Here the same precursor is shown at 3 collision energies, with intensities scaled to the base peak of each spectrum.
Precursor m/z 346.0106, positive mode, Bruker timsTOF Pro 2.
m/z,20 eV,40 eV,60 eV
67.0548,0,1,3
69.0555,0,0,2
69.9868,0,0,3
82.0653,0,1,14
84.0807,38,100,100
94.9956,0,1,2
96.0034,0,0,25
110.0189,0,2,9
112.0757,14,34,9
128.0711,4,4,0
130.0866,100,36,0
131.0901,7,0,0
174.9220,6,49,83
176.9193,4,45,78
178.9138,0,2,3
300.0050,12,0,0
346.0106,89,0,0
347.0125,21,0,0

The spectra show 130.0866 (C6H12NO2+) as the strongest signal at low energy, with 84.0807 (C5H10N+) taking its place at high energy.
- What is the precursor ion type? [M+H]+
- Based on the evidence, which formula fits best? C13H16BrNO3S
- Predicted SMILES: CC1(C(=O)O)CCN(C(=O)CCc2cc(Br)cs2)C1
- What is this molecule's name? 1-[3-(4-bromothiophen-2-yl)propanoyl]-3-methylpyrrolidine-3-carboxylic acid
